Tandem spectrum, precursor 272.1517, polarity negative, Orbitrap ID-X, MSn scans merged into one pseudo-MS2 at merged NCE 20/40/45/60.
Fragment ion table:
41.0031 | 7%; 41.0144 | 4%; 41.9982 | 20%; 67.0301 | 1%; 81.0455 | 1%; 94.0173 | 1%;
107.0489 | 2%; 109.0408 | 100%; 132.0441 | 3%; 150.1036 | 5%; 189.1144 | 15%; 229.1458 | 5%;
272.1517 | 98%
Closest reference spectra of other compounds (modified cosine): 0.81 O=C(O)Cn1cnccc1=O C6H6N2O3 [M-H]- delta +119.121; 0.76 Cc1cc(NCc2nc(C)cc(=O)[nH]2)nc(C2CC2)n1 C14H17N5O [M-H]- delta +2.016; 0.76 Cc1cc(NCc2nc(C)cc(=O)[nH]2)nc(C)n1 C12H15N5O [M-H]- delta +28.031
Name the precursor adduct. [M-H]-
Formula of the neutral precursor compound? C14H19N5O
Ion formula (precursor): C14H18N5O-
functional_groups: pyrimidine
SMILES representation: Cc1cc(=O)[nH]c(CNc2cc(CC(C)C)ncn2)n1
